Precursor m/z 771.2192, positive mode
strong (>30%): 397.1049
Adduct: [2M+Na]+
Formula: C18H19ClN4O3
Smiles: O=C(NCC(C(=O)O)c1ccccc1)c1nc(N2CCCC2)ncc1Cl
Name: 3-{[5-chloro-2-(pyrrolidin-1-yl)pyrimidin-4-yl]formamido}-2-phenylpropanoic acid
Instrument: Bruker timsTOF Pro 2
Collision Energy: 40 eV
Ccs: 274.9
